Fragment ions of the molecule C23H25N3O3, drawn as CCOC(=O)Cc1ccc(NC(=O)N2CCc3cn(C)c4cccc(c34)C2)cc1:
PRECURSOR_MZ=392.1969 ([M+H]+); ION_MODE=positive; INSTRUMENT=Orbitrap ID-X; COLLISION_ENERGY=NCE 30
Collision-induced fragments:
134.0960,43 "C9H12N+"
158.0962,81 "C11H12N+"
160.1118,10 "C11H14N+"
163.0498,9 "C8H7N2O2+"
170.0963,19 "C12H12N+"
187.1229,77 "C12H15N2+"
213.1023,100 "C13H13N2O+"
259.1085,9 "C14H15N2O3+"
